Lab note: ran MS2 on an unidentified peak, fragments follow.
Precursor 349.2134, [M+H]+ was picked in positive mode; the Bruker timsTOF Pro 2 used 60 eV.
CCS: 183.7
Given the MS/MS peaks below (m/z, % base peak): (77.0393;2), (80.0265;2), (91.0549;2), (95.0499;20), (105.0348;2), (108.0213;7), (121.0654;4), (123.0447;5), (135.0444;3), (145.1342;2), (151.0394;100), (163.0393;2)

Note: [M+H]+ assumed; M = 349.2134 - 1.0073 = 348.2061 Da.
30 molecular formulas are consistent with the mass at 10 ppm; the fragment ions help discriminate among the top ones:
C19H28N2O4 +3.5 ppm, 99%
C14H29ClN6O2 +5.9 ppm, 90%
C16H30ClFN4O -8.9 ppm, 95%
The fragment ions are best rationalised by C19H28N2O4 (delta +3.5 ppm, RDBE 7).
Identify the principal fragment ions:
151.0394 C8H7O3+, loss of C11H22N2O
123.0447 C7H7O2+, loss of C12H22N2O2
121.0654 C8H9O+, loss of C11H20N2O3
108.0213 C6H4O2+, loss of C13H25N2O2
95.0499 C6H7O+, loss of C13H22N2O3
Pieces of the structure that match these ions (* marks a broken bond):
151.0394 *Oc1cc(OC)ccc1C(*)=O
123.0447 *Oc1cc(OC)ccc1*
Note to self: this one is COc1ccc(C(=O)N2CCOC(CN(C)C)C2)c(OCC2CC2)c1, C19H28N2O4.
Stereochemistry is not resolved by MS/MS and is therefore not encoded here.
